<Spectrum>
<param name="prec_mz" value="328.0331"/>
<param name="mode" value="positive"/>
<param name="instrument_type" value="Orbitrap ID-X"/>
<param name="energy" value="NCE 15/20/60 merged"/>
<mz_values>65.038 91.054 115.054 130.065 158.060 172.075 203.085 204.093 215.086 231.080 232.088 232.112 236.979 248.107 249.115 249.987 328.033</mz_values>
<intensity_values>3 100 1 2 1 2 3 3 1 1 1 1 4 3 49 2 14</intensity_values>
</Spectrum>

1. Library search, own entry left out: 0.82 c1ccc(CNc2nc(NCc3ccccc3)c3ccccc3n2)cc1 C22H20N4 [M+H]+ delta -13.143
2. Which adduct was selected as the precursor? [M+H]+
3. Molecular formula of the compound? C17H14BrNO
4. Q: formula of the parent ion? C17H15BrNO+
5. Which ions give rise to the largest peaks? 249.115 C17H15NO+, 236.979 C10H8BrNO+, 203.085 C16H11+, 91.054 C7H7+
6. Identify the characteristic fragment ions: 91.054 = benzyl/tropylium
7. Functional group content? aniline nitrogen, benzene ring, aryl bromide
8. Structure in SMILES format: Nc1cc2ccc(Br)cc2cc1OCc1ccccc1
9. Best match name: 6-BROMO-3-(PHENYLMETHOXY)-2-NAPHTHALENAMINE
